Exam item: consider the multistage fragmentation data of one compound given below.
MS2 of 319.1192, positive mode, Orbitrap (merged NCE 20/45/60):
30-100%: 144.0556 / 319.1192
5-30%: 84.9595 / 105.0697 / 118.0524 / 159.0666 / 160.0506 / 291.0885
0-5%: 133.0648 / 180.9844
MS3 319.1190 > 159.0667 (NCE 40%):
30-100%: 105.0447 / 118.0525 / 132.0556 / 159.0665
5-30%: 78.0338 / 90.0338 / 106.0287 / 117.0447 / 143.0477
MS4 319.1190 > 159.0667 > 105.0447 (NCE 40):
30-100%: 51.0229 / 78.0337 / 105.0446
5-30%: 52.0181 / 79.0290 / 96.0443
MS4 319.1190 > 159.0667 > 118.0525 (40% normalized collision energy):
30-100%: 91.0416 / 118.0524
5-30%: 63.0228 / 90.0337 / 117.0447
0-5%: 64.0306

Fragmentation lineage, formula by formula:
C18H15N4O2+ -(C10H8O2)-> C8H7N4+ -(C2H2N2)-> C6H5N2+
C18H15N4O2+ -(C10H8O2)-> C8H7N4+ -(CHN2)-> C7H6N2+
adduct: [M+H]+
formula: C18H14N4O2
smiles: c1ccc2c(c1)OCCC2c1nc(-c2ccc3nc[nH]c3c2)no1
